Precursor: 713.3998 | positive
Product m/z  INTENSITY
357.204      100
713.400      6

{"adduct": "[2M+H]+", "formula": "C18H24N6O2", "instrument": "Bruker timsTOF Pro 2", "collision_energy": "20 eV", "ccs": "257.0"}
